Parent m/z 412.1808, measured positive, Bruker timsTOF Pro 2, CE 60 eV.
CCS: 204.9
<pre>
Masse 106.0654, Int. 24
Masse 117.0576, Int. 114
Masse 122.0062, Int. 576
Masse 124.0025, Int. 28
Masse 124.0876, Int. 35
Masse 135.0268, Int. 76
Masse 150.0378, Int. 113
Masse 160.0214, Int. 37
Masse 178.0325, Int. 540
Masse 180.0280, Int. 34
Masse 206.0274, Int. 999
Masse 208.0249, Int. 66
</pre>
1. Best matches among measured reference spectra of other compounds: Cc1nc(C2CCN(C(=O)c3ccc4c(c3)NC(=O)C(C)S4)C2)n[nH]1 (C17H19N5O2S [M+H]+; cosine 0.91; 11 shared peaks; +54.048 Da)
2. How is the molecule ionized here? [M+H]+
3. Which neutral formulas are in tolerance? C14H30F4N3O2PS (+0.7 ppm), C21H25N5O2S (+1.5 ppm), C17H31ClFN3O3S (-5.7 ppm); 111 CHNOPSFCl formulas within 10 ppm
4. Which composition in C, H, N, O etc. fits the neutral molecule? C21H25N5O2S
5. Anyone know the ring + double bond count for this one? 12
6. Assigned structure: CC1Sc2ccc(C(=O)N3CCC(c4nnc5n4CCCC5)CC3)cc2NC1=O
